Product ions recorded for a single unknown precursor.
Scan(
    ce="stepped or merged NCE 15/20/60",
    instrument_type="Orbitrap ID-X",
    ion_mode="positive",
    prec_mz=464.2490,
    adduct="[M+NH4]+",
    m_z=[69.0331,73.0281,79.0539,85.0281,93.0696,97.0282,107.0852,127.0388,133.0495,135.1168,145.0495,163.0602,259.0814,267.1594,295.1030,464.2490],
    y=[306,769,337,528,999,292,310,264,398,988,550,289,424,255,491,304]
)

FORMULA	C21H34O10
CLASS	Lipids and lipid-like molecules > Prenol lipids > Terpene glycosides
SMILES	CC1(C)C2CC=C(COC3OC(COC4OCC(O)C(O)C4O)C(O)C(O)C3O)C1C2
NAME	[(1S,5R)-6,6-Dimethylbicyclo[3.1.1]hept-2-en-2-yl]methyl 6-O-alpha-L-arabinopyranosyl-beta-D-glucopyranoside
MAIN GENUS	Rhodiola
